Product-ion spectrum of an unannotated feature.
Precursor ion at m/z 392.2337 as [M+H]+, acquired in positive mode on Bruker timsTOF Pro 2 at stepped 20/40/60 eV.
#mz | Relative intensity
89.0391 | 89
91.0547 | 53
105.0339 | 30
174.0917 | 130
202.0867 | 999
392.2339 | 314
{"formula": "C24H29N3O2", "smiles": "C1CN(c2cc(C)ccc2C)CCN1C(=O)c1ccc(CN2CCCC2=O)cc1"}
